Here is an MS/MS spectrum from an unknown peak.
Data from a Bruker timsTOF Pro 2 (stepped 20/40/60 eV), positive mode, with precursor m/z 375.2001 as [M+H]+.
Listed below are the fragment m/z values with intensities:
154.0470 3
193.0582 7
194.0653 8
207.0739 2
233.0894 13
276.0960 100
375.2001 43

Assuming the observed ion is [M+H]+, M is 375.2001 - 1.0073 = 374.1928 Da.
65 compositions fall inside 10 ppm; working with C20H24F2N4O (+2.7 ppm; RDBE 10).
Fragment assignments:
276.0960 C14H12F2N3O+, loss of C6H13N
233.0894 C13H11F2N2+, loss of C7H14N2O
194.0653 C10H8F2N2+, loss of C10H17N2O
193.0582 C10H7F2N2+, loss of C10H18N2O
Possible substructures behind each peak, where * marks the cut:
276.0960 *C(=O)NC1CCc2nc(-c3ccc(F)cc3F)cn2C1
233.0894 *C1CCc2nc(-c3ccc(F)cc3F)cn2C1
Best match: 3-(cyclopropylmethyl)-1-[2-(2,4-difluorophenyl)-5H,6H,7H,8H-imidazo[1,2-a]pyridin-6-yl]-3-ethylurea (C20H24F2N4O), SMILES CCN(CC1CC1)C(=O)NC1CCc2nc(-c3ccc(F)cc3F)cn2C1
